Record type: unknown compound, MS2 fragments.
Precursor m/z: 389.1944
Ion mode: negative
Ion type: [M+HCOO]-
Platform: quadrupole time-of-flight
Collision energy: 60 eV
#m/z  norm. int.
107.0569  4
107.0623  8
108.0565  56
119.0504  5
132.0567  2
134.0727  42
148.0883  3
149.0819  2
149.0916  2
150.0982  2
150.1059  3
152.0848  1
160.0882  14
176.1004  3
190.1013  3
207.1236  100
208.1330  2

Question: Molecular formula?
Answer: C17H24N6O2
Question: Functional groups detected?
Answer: amide, pyrazole, pyrimidine
Question: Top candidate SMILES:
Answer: Cc1nccc(NC2COCCC2NC(=O)Cc2cn(C)nc2C)n1
